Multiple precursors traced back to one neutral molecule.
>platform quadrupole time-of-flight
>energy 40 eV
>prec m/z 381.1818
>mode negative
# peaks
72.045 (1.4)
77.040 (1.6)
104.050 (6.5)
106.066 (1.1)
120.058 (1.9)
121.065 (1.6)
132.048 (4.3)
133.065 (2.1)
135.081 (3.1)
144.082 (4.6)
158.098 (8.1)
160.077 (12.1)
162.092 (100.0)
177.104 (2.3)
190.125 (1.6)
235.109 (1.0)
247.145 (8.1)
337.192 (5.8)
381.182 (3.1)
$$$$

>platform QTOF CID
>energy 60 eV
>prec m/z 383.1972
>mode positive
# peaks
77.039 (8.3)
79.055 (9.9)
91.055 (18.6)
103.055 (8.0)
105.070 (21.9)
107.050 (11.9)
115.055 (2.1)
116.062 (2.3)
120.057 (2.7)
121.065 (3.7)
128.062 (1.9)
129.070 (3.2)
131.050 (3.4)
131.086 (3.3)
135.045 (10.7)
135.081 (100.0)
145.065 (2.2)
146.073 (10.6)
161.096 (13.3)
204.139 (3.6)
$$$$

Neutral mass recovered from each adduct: 382.1891 from 381.1818 as [M-H]-, 382.1899 from 383.1972 as [M+H]+.
FORMULA: C22H26N2O4
FRAGMENTS: from the [M+H]+ precursor, 161.096 C11H13O+; 135.081 C9H11O+; 107.050 C7H7O+; 105.070 C8H9+; 91.055 C7H7+
NAME: 4-{[2-(7-methoxy-2,3,4,5-tetrahydro-1H-2-benzazepin-2-yl)propanamido]methyl}benzoic acid
SMILES: c1(C(=O)O)ccc(CNC(=O)C(C)N2CCCc3cc(OC)ccc3C2)cc1
